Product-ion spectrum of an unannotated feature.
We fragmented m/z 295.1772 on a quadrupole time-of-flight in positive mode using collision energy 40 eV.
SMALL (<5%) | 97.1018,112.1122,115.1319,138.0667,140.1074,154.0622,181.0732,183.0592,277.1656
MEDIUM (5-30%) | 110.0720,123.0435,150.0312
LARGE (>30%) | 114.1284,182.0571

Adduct [M+H]+ -> M = 295.1772 - 1.0073 = 294.1699 Da
10 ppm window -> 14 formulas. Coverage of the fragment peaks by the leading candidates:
C11H23FN4O4 -1.4 ppm, 93%
C14H22N4O3 +2.5 ppm, 97%
C12H27N2O4P -3.1 ppm, 93%
C12H24F2N4S +3.2 ppm, 92%
C9H23ClN8O +5.4 ppm, 94%
Fragment-based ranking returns C14H22N4O3; error = +2.5 ppm, RDBE = 6.
Annotated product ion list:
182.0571 C7H8N3O3+, loss of C7H15N
150.0312 C6H4N3O2+, loss of C8H19NO
140.1074 C8H14NO+, loss of C6H9N3O2
114.1284 C7H16N+, loss of C7H7N3O3
112.1122 C7H14N+, loss of C7H9N3O3
110.0720 C5H8N3+, loss of C9H15NO3
97.1018 C7H13+, loss of C7H10N4O3
Matched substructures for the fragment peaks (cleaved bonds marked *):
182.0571 *C(=O)Nc1cc(C(=O)OC)n(C)n1
150.0312 *C(=O)Nc1cc(C(*)=O)n(C)n1
140.1074 *C(=O)N1CCCCCCC1
114.1284 *N1CCCCCCC1
Solution: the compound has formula C14H22N4O3 and SMILES COC(=O)c1cc(NC(=O)N2CCCCCCC2)nn1C.
